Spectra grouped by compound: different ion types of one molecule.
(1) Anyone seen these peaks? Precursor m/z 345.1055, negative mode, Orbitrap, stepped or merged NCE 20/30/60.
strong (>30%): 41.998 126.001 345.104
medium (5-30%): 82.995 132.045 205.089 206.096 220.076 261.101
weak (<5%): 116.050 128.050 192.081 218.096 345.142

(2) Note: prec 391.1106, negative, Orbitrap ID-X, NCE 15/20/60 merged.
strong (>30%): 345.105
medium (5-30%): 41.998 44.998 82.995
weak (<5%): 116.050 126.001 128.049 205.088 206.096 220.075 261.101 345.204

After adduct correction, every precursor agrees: 346.1128 from 345.1055 as [M-H]-, 346.1124 from 391.1106 as [M+HCOO]-.
Formula: C21H18N2OS
Fragments: from the [M-H]- precursor, 206.096 C15H12N-, 205.089 C15H11N-, 126.001 C5H4NOS-, 82.995 C4H3S-, 41.998 CNO-
Smiles: O=C(NCC(c1ccccc1)c1c[nH]c2ccccc12)c1cccs1
